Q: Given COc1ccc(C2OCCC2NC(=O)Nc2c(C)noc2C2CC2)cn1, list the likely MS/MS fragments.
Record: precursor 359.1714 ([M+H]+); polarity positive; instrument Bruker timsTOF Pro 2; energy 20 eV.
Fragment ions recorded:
Large, 30-100%: 359.1722 [C18H23N4O4+] 221.0925 [C11H13N2O3+] 195.1132 [C10H15N2O2+]. Medium, 5-30%: 250.1192 [C12H16N3O3+] 178.0867 [C10H12NO2+] 177.1029 [C10H13N2O+] 139.0871 [C7H11N2O+]. Small, 0-5%: 165.1030 [C9H13N2O+].
Collision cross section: 190.6
